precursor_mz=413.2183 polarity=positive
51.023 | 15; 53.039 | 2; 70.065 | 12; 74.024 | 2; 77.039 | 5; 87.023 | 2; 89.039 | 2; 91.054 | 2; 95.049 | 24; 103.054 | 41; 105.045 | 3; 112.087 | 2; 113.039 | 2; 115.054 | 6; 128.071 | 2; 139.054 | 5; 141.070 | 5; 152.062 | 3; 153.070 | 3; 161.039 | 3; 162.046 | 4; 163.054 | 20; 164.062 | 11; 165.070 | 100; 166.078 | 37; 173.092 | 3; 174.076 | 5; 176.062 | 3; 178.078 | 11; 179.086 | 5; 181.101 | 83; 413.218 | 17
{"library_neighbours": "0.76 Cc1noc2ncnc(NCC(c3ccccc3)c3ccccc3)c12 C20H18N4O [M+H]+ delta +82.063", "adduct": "[M+H]+", "neutral_mass": "412.2111", "candidate_formulas": "C22H28N4O4 (-0.1 ppm), C17H37ClN4OS2 (+3.1 ppm), C21H31F2N2O2P (+4.6 ppm); 45 CHNOPSFCl formulas within 5 ppm", "formula": "C22H28N4O4", "precursor_ion": "C22H29N4O4+", "rdbe": "11", "class": "Diphenylmethanes", "smiles": "NC(N)=NCCCC(NC(=O)COCC(c1ccccc1)c1ccccc1)C(=O)O", "instrument": "Orbitrap ID-X, MSn scans merged into one pseudo-MS2", "collision_energy": "merged NCE 20/40/45/60"}
